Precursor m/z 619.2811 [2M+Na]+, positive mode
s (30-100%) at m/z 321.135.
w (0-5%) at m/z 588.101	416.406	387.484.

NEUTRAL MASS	298.1463
FORMULA	C13H22N4O2S
FRAGMENTS	321.135 C13H22N4NaO2S+
INSTRUMENT	Bruker timsTOF Pro 2
COLLISION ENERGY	60 eV
CCS	242.6
